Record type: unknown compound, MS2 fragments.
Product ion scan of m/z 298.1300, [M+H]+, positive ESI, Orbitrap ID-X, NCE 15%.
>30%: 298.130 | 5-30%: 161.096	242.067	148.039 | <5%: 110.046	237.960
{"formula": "C15H15N5O2", "smiles": "CC1(C)CC(c2nc(-c3ncn[nH]3)no2)c2ccccc2O1"}
